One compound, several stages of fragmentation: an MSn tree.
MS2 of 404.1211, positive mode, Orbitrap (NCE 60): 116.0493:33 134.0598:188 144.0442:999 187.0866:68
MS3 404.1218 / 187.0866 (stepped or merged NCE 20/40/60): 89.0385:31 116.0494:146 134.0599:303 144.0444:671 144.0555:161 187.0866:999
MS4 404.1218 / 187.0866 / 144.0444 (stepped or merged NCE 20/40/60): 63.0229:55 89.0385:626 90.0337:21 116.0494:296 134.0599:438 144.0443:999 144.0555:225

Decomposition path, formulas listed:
C20H17F3N3O3+, minus C9H6F3NO2 gives C11H11N2O+, minus C2H5N gives C9H6NO+
ADDUCT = [M+H]+
FORMULA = C20H16F3N3O3
SMILES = C1(=O)NCCN(C(=O)c2ccc3cc[nH]c3c2)C1c1ccc(OC(F)(F)F)cc1
